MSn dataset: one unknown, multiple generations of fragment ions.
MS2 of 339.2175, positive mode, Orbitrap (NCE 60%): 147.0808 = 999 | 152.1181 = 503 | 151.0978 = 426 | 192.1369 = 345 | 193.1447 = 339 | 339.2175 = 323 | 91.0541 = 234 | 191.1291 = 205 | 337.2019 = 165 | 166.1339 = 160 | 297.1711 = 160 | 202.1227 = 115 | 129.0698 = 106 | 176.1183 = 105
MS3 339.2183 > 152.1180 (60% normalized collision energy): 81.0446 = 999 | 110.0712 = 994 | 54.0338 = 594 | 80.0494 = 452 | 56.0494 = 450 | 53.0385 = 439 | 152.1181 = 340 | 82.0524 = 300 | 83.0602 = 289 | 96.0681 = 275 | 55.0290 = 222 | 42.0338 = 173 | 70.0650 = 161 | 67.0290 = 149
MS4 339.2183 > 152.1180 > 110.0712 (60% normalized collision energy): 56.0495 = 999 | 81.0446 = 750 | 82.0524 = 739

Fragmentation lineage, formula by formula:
C20H27N4O+ -(C12H13NO)-> C8H14N3+ -(C3H6)-> C5H8N3+
Adduct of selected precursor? [M+H]+
Determine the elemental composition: C20H26N4O
Which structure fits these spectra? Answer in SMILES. c1ccccc1CCCC(=O)Nc1c(C)nc(N2CCCC2)nc1C
